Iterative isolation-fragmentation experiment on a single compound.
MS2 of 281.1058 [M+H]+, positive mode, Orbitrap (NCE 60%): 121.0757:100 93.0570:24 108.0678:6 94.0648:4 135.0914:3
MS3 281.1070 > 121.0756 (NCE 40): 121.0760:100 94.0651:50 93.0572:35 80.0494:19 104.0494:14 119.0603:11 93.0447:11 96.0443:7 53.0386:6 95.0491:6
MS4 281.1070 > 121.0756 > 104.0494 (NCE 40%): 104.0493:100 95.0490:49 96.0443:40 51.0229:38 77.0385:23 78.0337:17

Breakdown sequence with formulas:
C12H17N4O2S+ -(C5H8N2O2S)-> C7H9N2+ -(H3N)-> C7H6N+
formula	C12H16N4O2S
smiles	CCN(c1cccnc1C)S(=O)(=O)c1ccnn1C
